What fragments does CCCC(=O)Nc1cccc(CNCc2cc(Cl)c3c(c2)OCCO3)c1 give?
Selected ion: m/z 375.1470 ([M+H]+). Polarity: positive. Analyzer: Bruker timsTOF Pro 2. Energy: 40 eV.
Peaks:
- Tall (30-100%): 183.0214 [C9H8ClO2+]
- Medium (5-30%): 155.0263 [C8H8ClO+], 157.0054 [C7H6ClO2+]
- Short (0-5%): 91.0543 [C7H7+], 165.0108 [C9H6ClO+]
